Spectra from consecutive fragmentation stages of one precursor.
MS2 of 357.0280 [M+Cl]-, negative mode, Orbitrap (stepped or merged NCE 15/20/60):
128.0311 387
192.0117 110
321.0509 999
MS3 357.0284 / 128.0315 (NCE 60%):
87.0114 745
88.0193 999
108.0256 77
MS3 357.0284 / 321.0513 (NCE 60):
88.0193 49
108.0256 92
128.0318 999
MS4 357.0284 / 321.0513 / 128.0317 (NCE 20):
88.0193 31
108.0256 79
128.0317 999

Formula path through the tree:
C15H12ClF2N2O2S-, minus C9H8ClNO2S gives C6H4F2N-
C15H12ClF2N2O2S-, minus ClH gives C15H11F2N2O2S-, minus C9H7NO2S gives C6H4F2N-
Q: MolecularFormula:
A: C15H12F2N2O2S
Q: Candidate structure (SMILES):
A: Fc1cc(F)cc(NC(=S)NCc2ccc3c(c2)OCO3)c1
Q: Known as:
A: N-(1,3-benzodioxol-5-ylmethyl)-N'-(3,5-difluorophenyl)thiourea
